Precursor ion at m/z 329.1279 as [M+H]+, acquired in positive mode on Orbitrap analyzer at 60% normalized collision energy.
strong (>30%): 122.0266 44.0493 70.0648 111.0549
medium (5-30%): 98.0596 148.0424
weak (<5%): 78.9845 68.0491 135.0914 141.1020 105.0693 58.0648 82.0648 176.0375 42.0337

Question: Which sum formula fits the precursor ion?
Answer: C13H21N4O4S+
Question: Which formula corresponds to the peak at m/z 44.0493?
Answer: C2H6N+
Question: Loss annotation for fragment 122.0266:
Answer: C10H13N3O2
Question: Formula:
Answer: C13H20N4O4S
Question: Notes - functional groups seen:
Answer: amide; sulfonamide; pyrrolidine
Question: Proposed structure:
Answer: Cc1ccc(OC2CCN(C(=O)CN(C)S(C)(=O)=O)C2)nn1
